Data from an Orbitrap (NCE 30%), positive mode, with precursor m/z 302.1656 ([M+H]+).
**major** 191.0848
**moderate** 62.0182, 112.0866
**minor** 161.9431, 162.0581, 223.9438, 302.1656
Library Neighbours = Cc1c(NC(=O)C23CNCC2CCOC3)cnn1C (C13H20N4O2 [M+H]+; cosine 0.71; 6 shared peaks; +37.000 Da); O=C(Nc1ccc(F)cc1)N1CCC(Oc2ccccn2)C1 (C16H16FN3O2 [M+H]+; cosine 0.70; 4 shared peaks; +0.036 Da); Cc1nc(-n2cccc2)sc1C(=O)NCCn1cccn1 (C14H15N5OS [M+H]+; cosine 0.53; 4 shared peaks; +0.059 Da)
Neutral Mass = 301.1572
Candidate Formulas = C20H19N3 (+1.4 ppm), C12H20F5N3 (+1.9 ppm), C10H17F2N9 (+2.7 ppm), C12H23N5O2S (+3.6 ppm), C11H25ClFN3O3 (+4.9 ppm); 10 CHNOPSFCl formulas within 5 ppm
Formula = C12H23N5O2S
Fragments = 191.0848 C7H15N2O2S+, 112.0866 C5H10N3+, 62.0182 C2H6S+
Groups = tertiary amine, sulfonamide, piperidine
Smiles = CCn1c(C)nnc1CN1CCCCC1CS(N)(=O)=O
